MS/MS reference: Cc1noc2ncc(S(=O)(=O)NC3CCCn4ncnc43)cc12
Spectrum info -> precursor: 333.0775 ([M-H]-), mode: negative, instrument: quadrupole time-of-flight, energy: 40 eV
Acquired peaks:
| m/z | rel. int. |
|---|---|
| 68.025 | 63 |
| 106.017 | 50 |
| 106.029 | 67 |
| 118.018 | 999 |
| 133.041 | 366 |
| 134.012 | 35 |
| 135.068 | 86 |
| 145.041 | 58 |
| 181.979 | 325 |
| 197.001 | 192 |
| 201.045 | 54 |
| 212.013 | 165 |
